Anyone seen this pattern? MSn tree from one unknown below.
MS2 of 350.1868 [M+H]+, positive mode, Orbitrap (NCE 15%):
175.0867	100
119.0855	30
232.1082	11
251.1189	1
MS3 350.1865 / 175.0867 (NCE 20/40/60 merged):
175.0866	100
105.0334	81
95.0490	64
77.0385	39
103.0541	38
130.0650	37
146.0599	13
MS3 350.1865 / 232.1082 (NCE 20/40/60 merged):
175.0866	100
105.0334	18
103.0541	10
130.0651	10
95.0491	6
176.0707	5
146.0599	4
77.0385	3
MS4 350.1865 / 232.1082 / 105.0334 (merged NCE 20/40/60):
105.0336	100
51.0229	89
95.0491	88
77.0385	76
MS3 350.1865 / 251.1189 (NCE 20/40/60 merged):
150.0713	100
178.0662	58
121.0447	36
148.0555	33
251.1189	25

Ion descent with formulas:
C21H24N3O2+, minus C11H13NO gives C10H11N2O+
C21H24N3O2+, minus C9H10 gives C12H14N3O2+
What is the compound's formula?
C21H23N3O2
Compound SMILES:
c1(-c2cc(CNC(=O)N(C)C(C)c3ccc(C)cc3)no2)ccccc1
